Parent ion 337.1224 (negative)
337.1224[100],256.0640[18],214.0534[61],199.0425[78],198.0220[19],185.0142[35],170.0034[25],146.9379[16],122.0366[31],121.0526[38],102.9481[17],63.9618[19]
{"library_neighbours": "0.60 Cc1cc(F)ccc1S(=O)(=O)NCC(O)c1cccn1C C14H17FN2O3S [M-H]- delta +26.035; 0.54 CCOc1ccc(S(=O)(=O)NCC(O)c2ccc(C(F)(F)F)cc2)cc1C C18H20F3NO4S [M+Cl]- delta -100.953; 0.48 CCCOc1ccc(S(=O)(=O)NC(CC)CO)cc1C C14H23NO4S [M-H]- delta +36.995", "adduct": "[M-H]-", "neutral_mass": "338.1300", "formula": "C16H22N2O4S", "smiles": "CCOc1ccc(S(=O)(=O)NCC(O)c2cccn2C)cc1C", "instrument": "Orbitrap ID-X", "collision_energy": "NCE 20/45/60 merged"}
